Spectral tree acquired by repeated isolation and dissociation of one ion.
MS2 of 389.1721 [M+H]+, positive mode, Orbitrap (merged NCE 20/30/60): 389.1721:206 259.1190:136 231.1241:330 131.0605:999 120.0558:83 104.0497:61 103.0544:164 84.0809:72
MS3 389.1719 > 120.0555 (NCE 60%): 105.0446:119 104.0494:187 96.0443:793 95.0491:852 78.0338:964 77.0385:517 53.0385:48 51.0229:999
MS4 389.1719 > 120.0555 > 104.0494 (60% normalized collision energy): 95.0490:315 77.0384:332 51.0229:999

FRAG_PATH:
C21H21N6O2+ -(C15H15N3O2)-> C6H6N3+
{"formula": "C21H20N6O2", "smiles": "O=C(Cn1ncc2ccccc21)N1CCC(c2nc(-c3ccccn3)no2)CC1"}
